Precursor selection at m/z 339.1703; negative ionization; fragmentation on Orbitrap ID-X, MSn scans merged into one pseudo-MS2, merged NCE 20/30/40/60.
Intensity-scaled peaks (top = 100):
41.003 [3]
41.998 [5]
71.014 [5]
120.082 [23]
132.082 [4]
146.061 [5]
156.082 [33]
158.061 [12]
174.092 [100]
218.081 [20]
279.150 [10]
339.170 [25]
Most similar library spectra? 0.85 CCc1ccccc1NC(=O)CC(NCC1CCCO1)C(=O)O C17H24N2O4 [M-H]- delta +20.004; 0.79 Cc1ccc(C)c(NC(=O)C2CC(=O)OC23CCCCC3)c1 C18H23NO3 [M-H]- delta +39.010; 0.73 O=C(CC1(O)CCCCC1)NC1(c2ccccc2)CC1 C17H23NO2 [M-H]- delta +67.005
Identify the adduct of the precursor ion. [M-H]-
Candidate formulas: C18H26F2N2S (-2.6 ppm), C14H29ClN2O5 (+3.2 ppm), C20H24N2O3 (-3.3 ppm), C11H26FN6O3P (-3.6 ppm), C13H29N2O6P (+3.7 ppm); 19 CHNOPSFCl formulas within 5 ppm
Neutral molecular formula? C20H24N2O3
What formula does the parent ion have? C20H23N2O3-
What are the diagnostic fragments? 41.998 = cyanate
Deduced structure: Cc1ccc(C)c(NC(=O)CC(NCCc2ccccc2)C(=O)O)c1
